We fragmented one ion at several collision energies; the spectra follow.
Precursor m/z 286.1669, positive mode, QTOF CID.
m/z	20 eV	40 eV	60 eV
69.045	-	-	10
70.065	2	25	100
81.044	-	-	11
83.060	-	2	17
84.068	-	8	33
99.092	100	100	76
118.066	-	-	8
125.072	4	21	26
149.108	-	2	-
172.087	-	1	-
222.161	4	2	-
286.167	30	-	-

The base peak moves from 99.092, C5H11N2+, at the lowest energy to 70.065, C4H8N+, at the highest.
Question: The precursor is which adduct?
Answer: [M+H]+
Question: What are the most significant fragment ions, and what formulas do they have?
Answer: 125.072 C6H9N2O+; 99.092 C5H11N2+; 84.068 C4H8N2+; 83.060 C4H7N2+; 81.044 C4H5N2+; 70.065 C4H8N+
Question: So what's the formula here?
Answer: C15H19N5O
Question: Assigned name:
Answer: 1-methyl-N-(3-phenyl-1H-pyrazol-4-yl)piperazine-2-carboxamide
Question: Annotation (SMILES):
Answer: CN1CCNCC1C(=O)Nc1c[nH]nc1-c1ccccc1
